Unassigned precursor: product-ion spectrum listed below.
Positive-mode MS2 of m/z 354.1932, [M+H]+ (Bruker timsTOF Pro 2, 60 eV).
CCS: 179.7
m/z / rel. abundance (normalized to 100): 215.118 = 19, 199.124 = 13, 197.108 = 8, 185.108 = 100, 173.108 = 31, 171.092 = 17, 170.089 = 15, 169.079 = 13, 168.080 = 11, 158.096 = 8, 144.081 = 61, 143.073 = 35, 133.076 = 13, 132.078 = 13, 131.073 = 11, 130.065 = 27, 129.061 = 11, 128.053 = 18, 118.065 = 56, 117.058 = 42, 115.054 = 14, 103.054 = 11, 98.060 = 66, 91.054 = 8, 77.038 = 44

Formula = C19H23N5O2
Smiles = Cc1noc(CN2CCOCC2c2c(C)nn(-c3ccccc3)c2C)n1
